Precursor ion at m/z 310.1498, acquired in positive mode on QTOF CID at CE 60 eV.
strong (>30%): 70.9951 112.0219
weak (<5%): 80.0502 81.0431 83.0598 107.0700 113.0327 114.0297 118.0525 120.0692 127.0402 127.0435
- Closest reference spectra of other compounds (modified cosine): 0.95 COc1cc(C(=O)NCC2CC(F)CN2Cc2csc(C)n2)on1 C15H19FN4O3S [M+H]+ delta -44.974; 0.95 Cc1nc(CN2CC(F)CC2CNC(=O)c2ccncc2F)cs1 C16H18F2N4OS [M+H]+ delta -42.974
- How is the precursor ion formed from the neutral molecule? [M+H]+
- Give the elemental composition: C14H20FN5S
- 2D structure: Cc1nc(CN2CC(F)CC2CNCc2cc[nH]n2)cs1
